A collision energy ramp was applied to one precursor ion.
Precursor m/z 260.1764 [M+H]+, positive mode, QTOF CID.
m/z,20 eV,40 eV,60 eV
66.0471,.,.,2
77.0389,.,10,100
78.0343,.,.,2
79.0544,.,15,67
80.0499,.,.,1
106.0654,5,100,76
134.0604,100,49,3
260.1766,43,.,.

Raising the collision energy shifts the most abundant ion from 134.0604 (C8H8NO+) to 77.0389 (C6H5+).
Q: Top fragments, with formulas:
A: 134.0604 C8H8NO+, 106.0654 C7H8N+, 79.0544 C6H7+, 77.0389 C6H5+
Q: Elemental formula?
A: C15H21N3O
Q: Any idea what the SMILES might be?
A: Cc1ccc(C(=O)N(C2CC2)C2CCNC2)c(C)n1
Q: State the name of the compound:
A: N-cyclopropyl-2,6-dimethyl-N-(pyrrolidin-3-yl)pyridine-3-carboxamide
